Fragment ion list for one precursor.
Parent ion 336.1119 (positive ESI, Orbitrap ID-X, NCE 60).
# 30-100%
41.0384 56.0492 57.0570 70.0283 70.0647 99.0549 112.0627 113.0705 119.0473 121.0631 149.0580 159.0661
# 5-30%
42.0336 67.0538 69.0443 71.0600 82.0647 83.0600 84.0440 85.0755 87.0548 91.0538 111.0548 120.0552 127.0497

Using [M+H]+, the arithmetic 336.1119 - 1.0073 gives 335.1046 Da for M.
Mass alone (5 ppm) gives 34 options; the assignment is C14H17N5O3S, error -1.8 ppm, RDBE 9.
Fragment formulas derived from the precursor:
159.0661 C8H7N4+, loss of C6H11NO3S
119.0473 C6H5N3+, loss of C8H13N2O3S
113.0705 C5H9N2O+, loss of C9H9N3O2S
83.0600 C4H7N2+, loss of C10H11N3O3S
70.0647 C4H8N+, loss of C10H10N4O3S
70.0283 C3H4NO+, loss of C11H14N4O2S
57.0570 C3H7N+, loss of C11H11N4O3S
56.0492 C3H6N+, loss of C11H12N4O3S
41.0384 C3H5+, loss of C11H13N5O3S
Annotation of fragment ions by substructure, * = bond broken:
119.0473 *c1ccc2nccn2n1
113.0705 *C(=O)N1CCN(*)CC1
83.0600 *N1CCN(*)CC1
Formula C14H17N5O3S - structure O=C(c1ccc2nccn2n1)N1CCN(S(=O)(=O)C2CC2)CC1.
